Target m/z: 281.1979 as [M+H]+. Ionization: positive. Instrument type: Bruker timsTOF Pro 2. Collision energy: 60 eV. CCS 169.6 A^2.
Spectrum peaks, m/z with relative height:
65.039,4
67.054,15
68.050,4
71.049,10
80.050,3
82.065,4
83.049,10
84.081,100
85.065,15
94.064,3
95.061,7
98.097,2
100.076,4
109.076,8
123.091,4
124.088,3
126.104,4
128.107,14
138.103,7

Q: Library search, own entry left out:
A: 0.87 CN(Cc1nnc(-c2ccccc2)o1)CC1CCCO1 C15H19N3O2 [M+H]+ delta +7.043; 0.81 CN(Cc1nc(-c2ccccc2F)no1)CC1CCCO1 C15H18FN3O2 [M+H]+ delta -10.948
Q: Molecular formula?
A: C14H24N4O2
Q: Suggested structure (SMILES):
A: Cc1nn(C)c(C)c1NC(=O)CN(C)CC1CCCO1
